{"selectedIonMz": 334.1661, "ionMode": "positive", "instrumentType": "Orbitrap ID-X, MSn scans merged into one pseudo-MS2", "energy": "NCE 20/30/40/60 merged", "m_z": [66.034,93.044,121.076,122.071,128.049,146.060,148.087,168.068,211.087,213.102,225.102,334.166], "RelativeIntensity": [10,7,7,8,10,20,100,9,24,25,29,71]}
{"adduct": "[M+H]+", "formula": "C19H19N5O", "smiles": "C1C(N(C)C(=O)c2nccc3ccccc23)CN1c1ccc(C)nn1"}
